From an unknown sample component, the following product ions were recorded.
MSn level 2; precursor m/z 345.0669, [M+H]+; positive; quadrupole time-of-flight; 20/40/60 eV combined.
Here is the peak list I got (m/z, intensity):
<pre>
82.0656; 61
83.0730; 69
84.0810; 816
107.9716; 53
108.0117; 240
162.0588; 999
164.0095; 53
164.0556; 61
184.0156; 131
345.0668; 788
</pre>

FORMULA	C10H15F3N4O2S2
SMILES	CN(c1nc(C(F)(F)F)ns1)C1CCN(S(C)(=O)=O)CC1
